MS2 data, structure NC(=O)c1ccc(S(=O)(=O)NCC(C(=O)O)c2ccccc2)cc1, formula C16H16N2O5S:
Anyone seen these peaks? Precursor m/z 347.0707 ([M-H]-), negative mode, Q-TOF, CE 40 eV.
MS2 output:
135.056	100
199.018	89	C7H7N2O3S-
92.050	37	C6H6N-
117.046	9
Collision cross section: 171.9
